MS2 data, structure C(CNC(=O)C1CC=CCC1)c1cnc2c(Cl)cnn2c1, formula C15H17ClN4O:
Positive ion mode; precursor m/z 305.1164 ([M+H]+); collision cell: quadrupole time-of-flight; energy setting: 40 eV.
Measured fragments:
**high, >30%** 197.0591,180.0325,153.0215,81.0704
**mid, 5-30%** 145.0647,144.0571,130.0168,128.0012,80.0504,79.0547,70.0663
**low, <5%** 126.0109
CCS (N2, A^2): 166.8
